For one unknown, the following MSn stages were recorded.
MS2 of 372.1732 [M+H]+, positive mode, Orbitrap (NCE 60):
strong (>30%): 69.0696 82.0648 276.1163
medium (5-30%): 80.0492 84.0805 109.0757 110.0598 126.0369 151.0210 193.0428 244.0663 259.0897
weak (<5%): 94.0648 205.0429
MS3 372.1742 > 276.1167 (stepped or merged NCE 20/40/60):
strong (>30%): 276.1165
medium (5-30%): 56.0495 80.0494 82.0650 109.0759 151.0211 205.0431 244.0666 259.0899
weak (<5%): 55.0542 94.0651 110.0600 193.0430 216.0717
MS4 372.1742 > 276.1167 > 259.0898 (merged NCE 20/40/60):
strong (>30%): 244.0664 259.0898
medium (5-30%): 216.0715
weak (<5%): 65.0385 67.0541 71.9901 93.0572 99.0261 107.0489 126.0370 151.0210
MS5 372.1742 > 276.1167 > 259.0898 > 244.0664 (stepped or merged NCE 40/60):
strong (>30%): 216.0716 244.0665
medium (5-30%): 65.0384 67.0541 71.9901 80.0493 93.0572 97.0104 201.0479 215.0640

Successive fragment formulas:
C20H26N3O2S+ -(C6H8O)-> C14H18N3OS+ -(H3N)-> C14H15N2OS+ -(CH3)-> C13H12N2OS+
Q: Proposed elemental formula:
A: C20H25N3O2S
Q: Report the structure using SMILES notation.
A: C1CN(C(=O)C2CCCC2)CCC1c1nnc(-c2ccccc2OC)s1
